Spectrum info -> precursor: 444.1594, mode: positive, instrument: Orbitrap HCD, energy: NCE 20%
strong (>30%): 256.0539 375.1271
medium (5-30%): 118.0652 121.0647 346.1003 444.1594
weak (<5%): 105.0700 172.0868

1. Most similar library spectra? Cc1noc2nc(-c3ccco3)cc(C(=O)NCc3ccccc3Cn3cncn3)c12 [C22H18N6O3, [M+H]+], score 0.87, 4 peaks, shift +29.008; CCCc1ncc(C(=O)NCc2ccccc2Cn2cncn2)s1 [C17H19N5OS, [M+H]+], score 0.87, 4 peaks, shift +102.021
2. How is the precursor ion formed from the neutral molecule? [M+H]+
3. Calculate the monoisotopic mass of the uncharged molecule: 443.1528
4. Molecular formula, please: C23H21N7OS
5. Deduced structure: Cc1nn(C)c2nc(-c3cccs3)cc(C(=O)NCc3ccccc3Cn3cncn3)c12
